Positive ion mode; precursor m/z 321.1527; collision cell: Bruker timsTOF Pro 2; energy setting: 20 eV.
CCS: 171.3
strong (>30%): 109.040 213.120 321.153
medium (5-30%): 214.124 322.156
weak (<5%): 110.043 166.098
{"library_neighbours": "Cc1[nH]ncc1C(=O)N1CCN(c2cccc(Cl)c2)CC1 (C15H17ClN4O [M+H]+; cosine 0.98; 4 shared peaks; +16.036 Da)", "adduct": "[M+H]+", "formula": "C16H18F2N4O", "groups": "amide, aniline nitrogen, benzene ring, pyrazole, aryl fluoride", "smiles": "Cc1[nH]ncc1C(=O)N1CCCN(c2ccc(F)c(F)c2)CC1"}
